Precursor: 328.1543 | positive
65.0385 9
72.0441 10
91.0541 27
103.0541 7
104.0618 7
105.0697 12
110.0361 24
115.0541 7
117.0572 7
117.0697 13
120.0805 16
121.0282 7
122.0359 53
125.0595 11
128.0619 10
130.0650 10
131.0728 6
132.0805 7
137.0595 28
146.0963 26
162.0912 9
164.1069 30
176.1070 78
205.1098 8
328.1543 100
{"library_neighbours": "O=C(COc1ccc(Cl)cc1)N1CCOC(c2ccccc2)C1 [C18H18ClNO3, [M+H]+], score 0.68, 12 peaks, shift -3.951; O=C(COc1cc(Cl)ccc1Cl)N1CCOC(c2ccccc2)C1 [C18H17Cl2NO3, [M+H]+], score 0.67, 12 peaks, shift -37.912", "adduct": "[M+H]+", "candidate_formulas": "C19H21NO4 (-0.1 ppm), C16H22FNO5 (-3.6 ppm), C14H30ClNOS2 (+3.9 ppm), C20H22FNS (+4.0 ppm), C20H17N5 (-4.2 ppm); 20 CHNOPSFCl formulas within 5 ppm", "formula": "C19H21NO4", "fragments": "176.1070 C11H14NO+, 164.1069 C10H14NO+, 137.0595 C8H9O2+, 122.0359 C7H6O2+, 91.0541 C7H7+", "diagnostic_ions": "91.0541 = benzyl/tropylium", "groups": "amide; methoxy; benzene ring; morpholine", "smiles": "COc1ccccc1OCC(=O)N1CCOC(c2ccccc2)C1", "instrument": "Orbitrap ID-X, MSn scans merged into one pseudo-MS2", "collision_energy": "merged NCE 20/30/40/60"}
